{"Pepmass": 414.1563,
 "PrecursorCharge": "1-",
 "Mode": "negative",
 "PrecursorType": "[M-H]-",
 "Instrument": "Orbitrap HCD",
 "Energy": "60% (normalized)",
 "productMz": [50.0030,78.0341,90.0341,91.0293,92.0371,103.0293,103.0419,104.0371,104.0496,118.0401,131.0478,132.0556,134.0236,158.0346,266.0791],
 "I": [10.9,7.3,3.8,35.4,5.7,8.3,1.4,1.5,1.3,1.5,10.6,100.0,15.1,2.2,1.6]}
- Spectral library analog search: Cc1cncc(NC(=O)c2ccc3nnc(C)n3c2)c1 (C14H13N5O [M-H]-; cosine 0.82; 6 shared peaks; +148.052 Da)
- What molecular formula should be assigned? C23H21N5O3
- What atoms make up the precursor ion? C23H20N5O3-
- Give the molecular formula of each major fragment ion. 132.0556 C7H6N3-, 131.0478 C7H5N3-, 103.0293 C6H3N2-, 90.0341 C6H4N-, 78.0341 C5H4N-
- Which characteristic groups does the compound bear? amide; benzene ring; pyridine
- Please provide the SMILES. CCOc1ccc(NC(=O)Cc2nnc3ccc(C(=O)Nc4ccccc4)cn23)cc1
- Which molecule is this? 3-{[(4-ETHOXYPHENYL)CARBAMOYL]METHYL}-N-PHENYL-[1,2,4]TRIAZOLO[4,3-A]PYRIDINE-6-CARBOXAMIDE
